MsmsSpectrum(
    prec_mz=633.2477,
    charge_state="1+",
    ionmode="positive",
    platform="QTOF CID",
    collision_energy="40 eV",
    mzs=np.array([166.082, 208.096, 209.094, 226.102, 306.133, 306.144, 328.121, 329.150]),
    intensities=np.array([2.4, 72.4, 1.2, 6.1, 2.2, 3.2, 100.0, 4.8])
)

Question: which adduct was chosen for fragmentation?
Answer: [2M+Na]+
Question: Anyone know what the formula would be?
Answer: C13H23NO5S
Question: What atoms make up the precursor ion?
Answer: C26H46N2NaO10S2+
Question: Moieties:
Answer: carboxylic acid; amide; sulfone; piperidine
Question: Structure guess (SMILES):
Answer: CC(C)(C)S(=O)(=O)CC(=O)N1CCC(CC(=O)O)CC1
